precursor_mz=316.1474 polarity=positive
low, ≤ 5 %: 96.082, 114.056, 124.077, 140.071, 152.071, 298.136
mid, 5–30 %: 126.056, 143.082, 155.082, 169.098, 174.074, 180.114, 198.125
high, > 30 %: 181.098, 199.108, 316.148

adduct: [M+H]+
candidate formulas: C14H19F2N3O3 (+2.1 ppm), C16H26ClNOS (-7.1 ppm), C12H19ClFN7 (+8.5 ppm); 34 CHNOPSFCl formulas within 10 ppm
formula: C14H19F2N3O3
smiles: CNC(=O)C1CC(=O)N(C2CN(C(=O)C3CC(F)(F)C3)C2)C1
instrument: Bruker timsTOF Pro 2
collision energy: 20 eV
ccs: 168.8
